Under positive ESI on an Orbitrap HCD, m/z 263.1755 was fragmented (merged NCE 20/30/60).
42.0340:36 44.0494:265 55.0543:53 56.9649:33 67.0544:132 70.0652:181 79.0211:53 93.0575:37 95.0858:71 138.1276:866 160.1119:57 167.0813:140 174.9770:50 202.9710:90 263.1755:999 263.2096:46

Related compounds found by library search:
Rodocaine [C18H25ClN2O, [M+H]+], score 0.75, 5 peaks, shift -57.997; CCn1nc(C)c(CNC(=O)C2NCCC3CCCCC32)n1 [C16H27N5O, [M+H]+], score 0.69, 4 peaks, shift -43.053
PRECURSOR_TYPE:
[M+H-H2O]+
Candidate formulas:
C15H24N2O3 (+0.3 ppm), C13H26F2N2S (+1.1 ppm), C10H25ClN6O (+3.4 ppm), C12H25FN2O4 (-3.7 ppm); 6 CHNOPSFCl formulas within 5 ppm
Formula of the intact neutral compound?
C15H24N2O3
Annotate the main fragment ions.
167.0813 C8H11N2O2+; 138.1276 C9H16N+; 70.0652 C4H8N+; 67.0544 C5H7+; 44.0494 C2H6N+
What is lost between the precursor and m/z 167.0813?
C7H12
Functional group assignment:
alcohol; tertiary amine; piperidine
Structure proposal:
CC(C)(O)C1CCN(Cc2noc3c2COCC3)CC1
